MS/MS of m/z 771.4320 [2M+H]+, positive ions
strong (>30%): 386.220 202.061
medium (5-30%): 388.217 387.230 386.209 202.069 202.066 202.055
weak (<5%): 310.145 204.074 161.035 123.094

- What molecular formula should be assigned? C20H27N5O3
- Fragmentation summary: 386.220 C20H28N5O3+, 202.061 C10H8N3O2+, 161.035 C8H5N2O2+, 123.094 C7H11N2+
- Structure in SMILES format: CC1CN(C2CCOCC2)CCN1C(=O)c1ccc(=O)n(-c2cnn(C)c2)c1
- Instrument: Bruker timsTOF Pro 2
- Energy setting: 20/40/60 eV combined
- CCS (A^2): 282.5
